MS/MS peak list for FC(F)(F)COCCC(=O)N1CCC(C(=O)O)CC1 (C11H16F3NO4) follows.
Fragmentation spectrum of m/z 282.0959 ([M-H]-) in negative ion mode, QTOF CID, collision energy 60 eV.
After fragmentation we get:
68.997:999[CF3-] 128.069:126[C4H9F3N-] 99.006:87 99.008:80 79.003:51 109.065:51[C7H9O-] 79.000:49[C2HF2O-]
CCS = 166.8
